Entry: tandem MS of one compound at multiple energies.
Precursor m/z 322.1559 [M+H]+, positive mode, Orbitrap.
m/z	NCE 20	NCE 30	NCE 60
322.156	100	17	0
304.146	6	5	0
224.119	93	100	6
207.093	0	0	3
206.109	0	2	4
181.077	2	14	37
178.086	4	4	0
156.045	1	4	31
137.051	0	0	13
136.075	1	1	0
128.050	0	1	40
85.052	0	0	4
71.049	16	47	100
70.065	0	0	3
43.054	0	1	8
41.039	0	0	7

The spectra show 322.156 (C16H21FN3O3+) as the strongest signal at low energy, with 71.049 (C4H7O+) taking its place at high energy.
- What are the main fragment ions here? 224.119 C11H15FN3O+, 181.077 C9H10FN2O+, 137.051 C7H6FN2+, 71.049 C4H7O+
- What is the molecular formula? C16H20FN3O3
- SMILES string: Cc1cnc(C(=O)N2CCN(C(=O)C3CCCO3)CC2)c(F)c1
